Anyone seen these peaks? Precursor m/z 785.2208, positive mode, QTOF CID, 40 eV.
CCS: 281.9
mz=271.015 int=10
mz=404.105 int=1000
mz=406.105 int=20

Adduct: [2M+Na]+
Formula: C20H19N3O3S
Smiles: Cc1oc(-c2cccs2)nc1C(=O)NCC(=O)N1CCCc2ccccc21
